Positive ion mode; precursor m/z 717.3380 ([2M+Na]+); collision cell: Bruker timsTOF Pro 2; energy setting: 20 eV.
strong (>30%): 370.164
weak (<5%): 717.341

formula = C20H21N5O
fragments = 370.164 C20H21N5NaO+
